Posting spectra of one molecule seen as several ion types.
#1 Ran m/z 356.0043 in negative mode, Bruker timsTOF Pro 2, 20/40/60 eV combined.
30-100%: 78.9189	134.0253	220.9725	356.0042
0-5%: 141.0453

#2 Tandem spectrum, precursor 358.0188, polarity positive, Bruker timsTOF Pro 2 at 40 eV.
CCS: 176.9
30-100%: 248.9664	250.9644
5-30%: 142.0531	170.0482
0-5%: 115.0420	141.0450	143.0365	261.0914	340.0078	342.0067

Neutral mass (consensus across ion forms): 357.0116 from 356.0043 as [M-H]-, 357.0115 from 358.0188 as [M+H]+
Elemental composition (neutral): C16H12BrN3O2. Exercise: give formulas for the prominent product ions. from the [M-H]- precursor, 220.9725 C9H6BrN2-, 134.0253 C7H4NO2-, 78.9189 Br-. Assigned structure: O=C(Nc1ccccc1O)c1ccn(-c2cccc(Br)c2)n1. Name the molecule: 1-(3-bromophenyl)-N-(2-hydroxyphenyl)-1H-pyrazole-3-carboxamide.
